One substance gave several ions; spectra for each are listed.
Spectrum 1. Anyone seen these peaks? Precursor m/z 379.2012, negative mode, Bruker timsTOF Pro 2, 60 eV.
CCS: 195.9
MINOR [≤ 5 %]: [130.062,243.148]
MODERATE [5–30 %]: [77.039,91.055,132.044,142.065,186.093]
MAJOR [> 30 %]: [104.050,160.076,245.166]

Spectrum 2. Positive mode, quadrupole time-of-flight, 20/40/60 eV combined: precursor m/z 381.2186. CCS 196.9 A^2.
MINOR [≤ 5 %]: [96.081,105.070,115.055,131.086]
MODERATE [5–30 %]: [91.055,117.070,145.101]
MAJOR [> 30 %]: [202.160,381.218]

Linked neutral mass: 380.2085 from 379.2012 as [M-H]-, 380.2113 from 381.2186 as [M+H]+
Question: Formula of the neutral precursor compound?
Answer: C23H28N2O3
Question: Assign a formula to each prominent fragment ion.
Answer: from the [M-H]- precursor, 245.166 C15H21N2O-; 160.076 C10H10NO-; 132.044 C8H6NO-; 104.050 C7H6N-; 91.055 C7H7-
Question: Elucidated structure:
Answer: C1CN(C(C)C(=O)NCc2ccc(C(=O)O)cc2)CC(C)C1c1ccccc1
